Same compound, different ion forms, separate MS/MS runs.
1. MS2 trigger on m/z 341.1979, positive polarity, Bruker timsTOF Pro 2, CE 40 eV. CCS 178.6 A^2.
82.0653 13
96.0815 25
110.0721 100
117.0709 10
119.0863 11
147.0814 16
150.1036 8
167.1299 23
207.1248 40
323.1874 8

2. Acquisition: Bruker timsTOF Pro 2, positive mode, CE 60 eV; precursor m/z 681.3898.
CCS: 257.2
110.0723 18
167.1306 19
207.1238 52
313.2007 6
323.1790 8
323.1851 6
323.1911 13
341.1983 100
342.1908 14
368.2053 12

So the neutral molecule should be 340.1906 from 341.1979 as [M+H]+, 340.1913 from 681.3898 as [2M+H]+.
From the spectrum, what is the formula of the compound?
C19H24N4O2
Fragment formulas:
from the [M+H]+ precursor, 207.1248 C10H15N4O+; 167.1299 C8H15N4+; 147.0814 C10H11O+; 110.0721 C5H8N3+; 96.0815 C6H10N+
Connectivity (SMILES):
Cn1cnnc1C1CCN(C(=O)COc2ccc3c(c2)CCC3)CC1
